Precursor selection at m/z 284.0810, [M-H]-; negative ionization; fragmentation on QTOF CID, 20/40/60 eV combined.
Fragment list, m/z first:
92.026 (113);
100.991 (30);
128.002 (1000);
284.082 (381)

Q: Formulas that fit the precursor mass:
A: C9H19NO7S (+0.2 ppm), C12H16ClN3O3 (+0.9 ppm), C13H11F4N3 (-2.2 ppm), C7H17Cl2N7O (+3.9 ppm), C13H11N5O3 (+7.3 ppm); 29 CHNOPSFCl formulas within 10 ppm
Q: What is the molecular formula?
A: C12H16ClN3O3
Q: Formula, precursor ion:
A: C12H15ClN3O3-
Q: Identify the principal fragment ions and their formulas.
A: 128.002 C4H3ClN3-; 92.026 C4H2N3-
Q: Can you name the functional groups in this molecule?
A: carboxylic acid, pyrimidine, aryl chloride
Q: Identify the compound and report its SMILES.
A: O=C(O)C(CNc1ncc(Cl)cn1)C1CCOCC1
